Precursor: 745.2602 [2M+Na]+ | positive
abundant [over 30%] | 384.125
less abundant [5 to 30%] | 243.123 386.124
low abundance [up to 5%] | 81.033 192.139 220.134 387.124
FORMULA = C19H23NO4S
PRECURSOR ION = C38H46N2NaO8S2+
FRAGMENTS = 384.125 C19H23NNaO4S+; 220.134 C13H18NO2+
SMILES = O=C(c1ccc(CS(=O)(=O)c2ccccc2)o1)N1CCCCCCC1
INSTRUMENT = Bruker timsTOF Pro 2
COLLISION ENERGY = 60 eV
CCS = 265.3
